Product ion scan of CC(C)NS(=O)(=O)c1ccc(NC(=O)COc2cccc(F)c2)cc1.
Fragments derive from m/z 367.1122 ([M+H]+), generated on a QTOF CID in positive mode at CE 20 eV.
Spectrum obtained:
Tall: 308.039 [C14H11FNO4S+]	325.066 [C14H14FN2O4S+]. Medium: 125.041 [C7H6FO+]	133.053	156.012	244.078 [C14H11FNO2+]	260.072. Short: 216.082 [C13H11FNO+]	246.093 [C14H13FNO2+]	272.083 [C11H16N2O4S+].
